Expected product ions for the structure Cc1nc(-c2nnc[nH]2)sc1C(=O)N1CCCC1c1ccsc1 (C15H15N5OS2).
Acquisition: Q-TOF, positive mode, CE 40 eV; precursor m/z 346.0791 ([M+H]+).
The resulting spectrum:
Peak m/z = 193.018 167.039 137.043 165.024 166.032 346.080 262.034 112.022
Intensity = 100 31 30 20 11 11 9 8
assignment = [C7H5N4OS+] [C6H7N4S+] [C8H9S+] [C6H5N4S+] [C8H8NOS+] [C15H16N5OS2+] [C13H12NOS2+] [C5H6NS+]
CCS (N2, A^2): 175.8
